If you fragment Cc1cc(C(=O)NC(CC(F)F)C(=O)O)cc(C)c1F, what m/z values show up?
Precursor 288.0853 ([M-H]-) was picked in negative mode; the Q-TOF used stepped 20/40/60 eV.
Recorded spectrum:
123.062 [8] [C8H8F-] 148.057 [4] [C9H7FN-] 166.068 [16] [C9H9FNO-] 177.072 [17] [C11H10FO-] 178.067 [13] [C10H9FNO-] 184.077 [4] 204.083 [90] [C12H11FNO-] 220.078 [9] [C12H11FNO2-] 224.089 [89] [C12H12F2NO-] 244.095 [60] [C12H13F3NO-]
248.073 [19] [C13H11FNO3-] 288.085 [100] [C13H13F3NO3-]
